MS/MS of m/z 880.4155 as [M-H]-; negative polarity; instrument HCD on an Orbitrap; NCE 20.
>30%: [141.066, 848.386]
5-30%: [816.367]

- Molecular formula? C49H55N9O7
- Assign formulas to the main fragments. 848.386 C48H50N9O6-
- Superclass/class: Carboxylic acids and derivatives / Amino acids, peptides, and analogues
- Identify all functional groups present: amide, methoxy, carbamate, benzene ring, indole, pyrrolidine, imidazole
- SMILES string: COC(=O)NC(C(=O)N1CCCC1c1ncc(-c2ccc3c(c2)OC(c2ccccc2)n2c-3cc3cc(-c4cnc(C5CCCN5C(=O)C(NC(=O)OC)C(C)C)[nH]4)ccc32)[nH]1)C(C)C
- Identity: Elbasvir
